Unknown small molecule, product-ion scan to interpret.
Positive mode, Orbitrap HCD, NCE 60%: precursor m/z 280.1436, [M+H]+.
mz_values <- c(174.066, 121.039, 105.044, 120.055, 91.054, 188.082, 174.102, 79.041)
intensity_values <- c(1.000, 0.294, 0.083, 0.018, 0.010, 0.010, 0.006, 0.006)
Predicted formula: C17H17N3O
SMILES: CCC(Cc1ccccc1)c1nc(-c2cccnc2)no1
